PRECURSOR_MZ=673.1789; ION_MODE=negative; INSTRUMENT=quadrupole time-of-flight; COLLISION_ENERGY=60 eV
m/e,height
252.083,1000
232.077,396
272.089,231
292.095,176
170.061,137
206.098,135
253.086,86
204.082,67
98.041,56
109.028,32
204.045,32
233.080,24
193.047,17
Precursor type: [2M-H]-
What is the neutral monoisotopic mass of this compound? 337.0926
Which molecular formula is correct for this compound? C17H14F3NO3
Fragment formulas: 292.095 C16H13F3NO-; 272.089 C16H12F2NO-; 252.083 C16H11FNO-; 232.077 C16H10NO-; 206.098 C15H12N-; 204.082 C15H10N-; 170.061 C11H8NO-; 109.028 C4H4F3-
SMILES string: O=C(c1ccc2ccccc2c1)N1CCC(C(=O)O)(C(F)(F)F)C1
Which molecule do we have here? 1-(naphthalene-2-carbonyl)-3-(trifluoromethyl)pyrrolidine-3-carboxylic acid
